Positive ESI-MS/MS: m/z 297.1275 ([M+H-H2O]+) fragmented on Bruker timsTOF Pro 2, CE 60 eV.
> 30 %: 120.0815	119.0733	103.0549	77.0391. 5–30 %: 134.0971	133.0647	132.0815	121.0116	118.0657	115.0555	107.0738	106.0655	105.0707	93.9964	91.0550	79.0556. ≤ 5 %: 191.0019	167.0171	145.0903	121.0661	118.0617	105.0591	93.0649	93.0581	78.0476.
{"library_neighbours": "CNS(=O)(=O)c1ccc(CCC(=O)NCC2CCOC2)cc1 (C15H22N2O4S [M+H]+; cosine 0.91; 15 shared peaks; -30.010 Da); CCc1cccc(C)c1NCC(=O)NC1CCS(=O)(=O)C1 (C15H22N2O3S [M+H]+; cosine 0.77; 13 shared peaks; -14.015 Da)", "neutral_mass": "314.1300", "formula": "C14H22N2O4S", "fragments": "120.0815 C8H10N+, 119.0733 C8H9N+, 103.0549 C8H7+", "diagnostic_ions": "91.0550 = benzyl/tropylium, 77.0391 = phenyl", "rdbe": "5", "groups": "amide; alcohol; sulfonamide; benzene ring", "smiles": "CNS(=O)(=O)c1ccc(CCC(=O)NCC(C)CO)cc1"}
